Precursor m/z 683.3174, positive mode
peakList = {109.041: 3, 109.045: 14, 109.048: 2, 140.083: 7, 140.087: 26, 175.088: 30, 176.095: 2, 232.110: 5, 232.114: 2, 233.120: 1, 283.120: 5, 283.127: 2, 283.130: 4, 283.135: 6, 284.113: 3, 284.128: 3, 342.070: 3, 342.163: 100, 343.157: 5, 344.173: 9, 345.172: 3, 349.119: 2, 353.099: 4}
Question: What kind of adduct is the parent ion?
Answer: [2M+H]+
Question: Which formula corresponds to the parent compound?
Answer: C19H20FN3O2
Question: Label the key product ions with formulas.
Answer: 140.087 C8H11FN+; 109.045 C7H6F+
Question: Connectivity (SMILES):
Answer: CN(Cc1ccc(F)cc1)C(=O)CNc1ccc2c(c1)NC(=O)CC2
Question: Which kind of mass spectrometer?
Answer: Bruker timsTOF Pro 2
Question: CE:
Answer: 40 eV
Question: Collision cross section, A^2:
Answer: 250.9
